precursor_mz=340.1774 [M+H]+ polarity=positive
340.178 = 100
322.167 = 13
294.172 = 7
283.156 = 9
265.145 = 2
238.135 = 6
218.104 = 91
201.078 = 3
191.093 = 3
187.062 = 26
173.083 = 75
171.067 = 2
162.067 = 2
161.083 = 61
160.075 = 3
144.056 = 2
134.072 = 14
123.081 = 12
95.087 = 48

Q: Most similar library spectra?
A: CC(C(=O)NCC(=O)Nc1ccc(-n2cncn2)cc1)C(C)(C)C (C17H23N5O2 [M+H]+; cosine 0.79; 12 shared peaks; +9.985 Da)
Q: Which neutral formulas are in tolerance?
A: C9H23FN9O2P (+1.4 ppm), C18H21N5O2 (+1.8 ppm), C13H27FN3O4P (-6.5 ppm), C11H26FN7S2 (+7.7 ppm), C15H25N5O2S (-8.2 ppm); 33 CHNOPSFCl formulas within 10 ppm
Q: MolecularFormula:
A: C18H21N5O2
Q: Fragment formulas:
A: 218.104 C10H12N5O+; 187.062 C9H7N4O+; 173.083 C9H9N4+; 161.083 C8H9N4+; 95.087 C7H11+
Q: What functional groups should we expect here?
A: amide, benzene ring
Q: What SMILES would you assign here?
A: c1ncnn1-c1ccc(NC(=O)CNC(=O)C2CC3CCC2C3)cc1
Q: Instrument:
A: Bruker timsTOF Pro 2
Q: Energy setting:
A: 40 eV
Q: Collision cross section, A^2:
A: 197.4
